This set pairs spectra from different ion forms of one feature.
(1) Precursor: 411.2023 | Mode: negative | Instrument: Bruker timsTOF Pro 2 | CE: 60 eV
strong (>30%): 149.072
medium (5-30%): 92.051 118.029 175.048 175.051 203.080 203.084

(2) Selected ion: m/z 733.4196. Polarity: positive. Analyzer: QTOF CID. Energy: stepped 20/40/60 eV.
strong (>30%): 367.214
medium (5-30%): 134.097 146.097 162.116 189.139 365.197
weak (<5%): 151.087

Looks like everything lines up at 366.2041 from 411.2023 as [M+HCOO]-; 366.2062 from 733.4196 as [2M+H]+ neutral.
formula: C21H26N4O2
fragments: from the [M+HCOO]- precursor, 203.084 C11H11N2O2-, 175.051 C9H7N2O2-, 149.072 C8H9N2O-, 118.029 C7H4NO-, 92.051 C6H6N-
smiles: CNC(=O)c1cccc(NC(=O)C(C)N2CCN(C)c3ccccc3C2)c1
